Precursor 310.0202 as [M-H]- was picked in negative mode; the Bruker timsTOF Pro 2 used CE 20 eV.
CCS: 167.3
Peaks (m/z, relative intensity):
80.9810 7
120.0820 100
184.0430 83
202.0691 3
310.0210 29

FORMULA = C13H13NO4S2
RDBE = 8
SMILES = c1ccc(NS(=O)(=O)c2cc(C(=O)O)cs2)c(C)c1C
NAME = 5-[(2,3-dimethylphenyl)sulfamoyl]thiophene-3-carboxylic acid
